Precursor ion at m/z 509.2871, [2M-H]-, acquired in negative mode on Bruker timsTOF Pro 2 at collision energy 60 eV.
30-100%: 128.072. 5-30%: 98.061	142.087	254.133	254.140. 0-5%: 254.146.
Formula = C13H21NO4
Groups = carboxylic acid; amide
Smiles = O=C(O)C(CNC(=O)C1CCCOC1)CC1CC1
